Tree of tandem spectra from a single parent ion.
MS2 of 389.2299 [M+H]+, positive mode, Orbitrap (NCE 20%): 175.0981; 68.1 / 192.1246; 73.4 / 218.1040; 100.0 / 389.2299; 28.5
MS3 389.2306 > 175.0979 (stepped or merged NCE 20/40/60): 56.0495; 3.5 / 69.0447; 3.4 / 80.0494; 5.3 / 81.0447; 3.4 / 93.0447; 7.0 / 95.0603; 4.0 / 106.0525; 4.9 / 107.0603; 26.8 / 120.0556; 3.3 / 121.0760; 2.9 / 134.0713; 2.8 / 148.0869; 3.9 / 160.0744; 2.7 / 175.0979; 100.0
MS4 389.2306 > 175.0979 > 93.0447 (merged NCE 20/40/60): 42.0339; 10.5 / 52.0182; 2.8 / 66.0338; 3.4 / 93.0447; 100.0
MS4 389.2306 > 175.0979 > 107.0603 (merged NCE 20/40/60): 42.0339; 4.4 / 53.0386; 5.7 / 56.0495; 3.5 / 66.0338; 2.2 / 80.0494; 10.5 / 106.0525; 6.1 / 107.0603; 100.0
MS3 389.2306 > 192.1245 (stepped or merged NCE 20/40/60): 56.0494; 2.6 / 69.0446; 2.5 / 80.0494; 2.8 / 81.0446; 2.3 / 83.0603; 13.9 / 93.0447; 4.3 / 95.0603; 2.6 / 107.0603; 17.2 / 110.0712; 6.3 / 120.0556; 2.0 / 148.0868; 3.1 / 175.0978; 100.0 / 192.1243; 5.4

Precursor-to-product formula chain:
C19H29N6O3+ -(C10H18N2O3)-> C9H11N4+ -(C4H6N2)-> C5H5N2+
C19H29N6O3+ -(C10H15NO3)-> C9H14N5+
So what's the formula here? C19H28N6O3
Which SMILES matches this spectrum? CC(NC(=O)NC(c1nccn1C)c1nccn1C)C1CC(C(=O)O)C1(C)C
